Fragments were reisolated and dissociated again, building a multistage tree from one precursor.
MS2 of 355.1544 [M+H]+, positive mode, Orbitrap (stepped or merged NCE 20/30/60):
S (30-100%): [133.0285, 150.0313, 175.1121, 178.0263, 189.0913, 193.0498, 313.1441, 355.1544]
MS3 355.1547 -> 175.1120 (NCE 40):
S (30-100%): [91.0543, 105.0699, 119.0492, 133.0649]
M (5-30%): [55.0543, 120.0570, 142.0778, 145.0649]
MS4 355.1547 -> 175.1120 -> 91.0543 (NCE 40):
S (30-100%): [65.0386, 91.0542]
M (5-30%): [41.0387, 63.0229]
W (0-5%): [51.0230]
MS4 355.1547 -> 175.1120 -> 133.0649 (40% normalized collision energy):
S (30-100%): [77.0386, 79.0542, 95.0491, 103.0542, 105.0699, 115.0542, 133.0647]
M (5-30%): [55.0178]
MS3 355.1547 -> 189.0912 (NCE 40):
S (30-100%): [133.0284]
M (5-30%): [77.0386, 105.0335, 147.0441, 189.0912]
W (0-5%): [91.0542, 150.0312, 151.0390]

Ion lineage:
C21H23O5+ -(C9H8O4)-> C12H15O+ -(C5H8O)-> C7H7+
C21H23O5+ -(C9H8O4)-> C12H15O+ -(C3H6)-> C9H9O+
C21H23O5+ -(C9H10O3)-> C12H13O2+
FORMULA: C21H22O5
NP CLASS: Shikimates and Phenylpropanoids / Flavonoids / Chalcones
NAME: Licochalcone D
SMILES: COc1c(C=CC(=O)c2ccc(O)c(CC=C(C)C)c2)ccc(O)c1O
MAIN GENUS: Glycyrrhiza
